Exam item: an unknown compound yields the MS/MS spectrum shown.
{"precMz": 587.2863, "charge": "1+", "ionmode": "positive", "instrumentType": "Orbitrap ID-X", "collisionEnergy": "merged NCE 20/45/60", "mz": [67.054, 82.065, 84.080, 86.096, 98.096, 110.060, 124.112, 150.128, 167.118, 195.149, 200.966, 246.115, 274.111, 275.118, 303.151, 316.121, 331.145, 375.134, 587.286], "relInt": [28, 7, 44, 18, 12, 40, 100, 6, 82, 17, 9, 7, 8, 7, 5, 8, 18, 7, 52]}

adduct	[M+H]+
precursor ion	C33H39N4O6+
fragments	331.145 C21H19N2O2+; 195.149 C11H19N2O+; 167.118 C9H15N2O+; 124.112 C8H14N+; 110.060 C6H8NO+; 86.096 C5H12N+; 84.080 C5H10N+; 67.054 C5H7+
formula	C33H38N4O6
class	Alkaloids and derivatives / Camptothecins
groups	lactone, alcohol, tertiary amine, carbamate, benzene ring, pyridine, piperidine
name	irinotecan
smiles	CCc1c2c(nc3ccc(OC(=O)N4CCC(N5CCCCC5)CC4)cc13)-c1cc3c(c(=O)n1C2)COC(=O)C3(O)CC
reported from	Taiwanofungus camphoratus, Glycyrrhiza glabra
